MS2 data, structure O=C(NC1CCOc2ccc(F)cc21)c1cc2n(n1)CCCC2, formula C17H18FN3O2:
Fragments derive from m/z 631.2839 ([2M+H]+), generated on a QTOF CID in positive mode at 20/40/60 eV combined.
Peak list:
peaks <- data.frame(mz_array = c(149.072, 151.056, 166.098, 316.146),
  intensity_array = c(83.1, 48.6, 100.0, 94.6),
  assignment = c(NA, "C9H8FO+", NA, "C17H19FN3O2+"))
Collision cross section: 236.2
